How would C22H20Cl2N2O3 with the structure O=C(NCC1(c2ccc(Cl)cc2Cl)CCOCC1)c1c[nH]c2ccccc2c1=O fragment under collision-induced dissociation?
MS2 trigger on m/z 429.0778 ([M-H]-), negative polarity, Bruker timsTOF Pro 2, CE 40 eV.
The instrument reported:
429.078 : 100 / 200.059 : 99 / 393.101 : 92 / 222.069 : 77 / 169.041 : 40 / 171.032 : 39 / 143.037 : 36 / 157.054 : 31
Ion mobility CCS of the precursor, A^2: 197.8
